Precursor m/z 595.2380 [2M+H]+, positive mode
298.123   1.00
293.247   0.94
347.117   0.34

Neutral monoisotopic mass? 297.1147. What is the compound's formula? C13H19N3O3S. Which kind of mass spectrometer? Bruker timsTOF Pro 2. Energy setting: 20 eV. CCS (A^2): 233.8.
